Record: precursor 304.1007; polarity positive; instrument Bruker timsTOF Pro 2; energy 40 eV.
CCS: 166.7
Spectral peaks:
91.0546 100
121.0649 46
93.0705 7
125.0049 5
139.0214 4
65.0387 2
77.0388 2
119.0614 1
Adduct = [M+H]+
Neutral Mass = 303.0929
Formula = C16H17NO3S
Rdbe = 9
Smiles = COc1ccccc1CNC(=O)CSc1ccc(O)cc1
